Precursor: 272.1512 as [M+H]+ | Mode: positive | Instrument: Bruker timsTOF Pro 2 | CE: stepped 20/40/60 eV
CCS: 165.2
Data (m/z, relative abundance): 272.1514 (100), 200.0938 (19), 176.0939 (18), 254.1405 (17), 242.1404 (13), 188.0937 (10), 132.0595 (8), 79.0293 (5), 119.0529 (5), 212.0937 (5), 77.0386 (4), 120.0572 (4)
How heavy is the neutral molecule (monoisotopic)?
271.1433
Major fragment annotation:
254.1405 C14H16N5+; 200.0938 C10H10N5+; 176.0939 C8H10N5+
The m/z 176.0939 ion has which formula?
C8H10N5+
What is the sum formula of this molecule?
C14H17N5O
Unsaturation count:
9
What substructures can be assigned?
alcohol, aniline nitrogen, piperidine, pyrrolidine, pyrazole
Top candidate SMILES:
Cc1ccn(-c2ccc(N3CC4CC4(CO)C3)nn2)n1
